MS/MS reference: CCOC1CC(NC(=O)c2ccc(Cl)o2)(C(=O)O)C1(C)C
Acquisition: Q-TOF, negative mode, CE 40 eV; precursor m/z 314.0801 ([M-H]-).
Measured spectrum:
65.0032	17	C4HO-
91.0194	2
92.9976	26	C5HO2-
100.9798	14	C4H2ClO-
107.0374	7	C6H5NO-
109.0170	10	C5H3NO2-
118.9985	3
122.0602	3	C7H8NO-
134.0249	100	C7H4NO2-
160.0769	2
177.0823	3
188.0716	3	C11H10NO2-
213.9907	8	C8H5ClNO4-
234.1134	28	C13H16NO3-
